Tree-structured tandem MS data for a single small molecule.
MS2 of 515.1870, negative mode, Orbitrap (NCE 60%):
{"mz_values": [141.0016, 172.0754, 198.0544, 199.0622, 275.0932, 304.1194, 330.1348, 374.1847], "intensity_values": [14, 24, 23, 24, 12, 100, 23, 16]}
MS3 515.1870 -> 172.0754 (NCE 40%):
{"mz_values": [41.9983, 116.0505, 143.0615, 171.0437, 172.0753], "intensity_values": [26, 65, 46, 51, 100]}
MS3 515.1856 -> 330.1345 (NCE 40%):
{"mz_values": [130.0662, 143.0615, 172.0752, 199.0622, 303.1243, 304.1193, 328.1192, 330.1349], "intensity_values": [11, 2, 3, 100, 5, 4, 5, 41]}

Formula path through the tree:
C27H27N6O3S- -(C8H11NO2S)-> C19H16N5O-
adduct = [M-H]-
formula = C27H28N6O3S
name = bpr1j-097
smiles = N(c1cccc(-c2cc(NC(=O)c3ccc(N4CCN(C)CC4)cc3)n[nH]2)c1)S(=O)(=O)c1ccccc1
